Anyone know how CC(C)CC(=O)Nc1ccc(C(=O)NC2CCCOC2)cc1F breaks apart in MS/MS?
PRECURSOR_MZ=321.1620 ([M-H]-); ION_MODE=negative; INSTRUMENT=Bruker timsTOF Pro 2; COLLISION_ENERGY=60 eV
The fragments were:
strong (>30%): 91.019 131.038 [C8H5NO-] 158.060 [C10H8NO-] 174.090
medium (5-30%): 88.021 110.041 [C6H5FN-] 118.030 158.064 174.094
CCS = 189.8
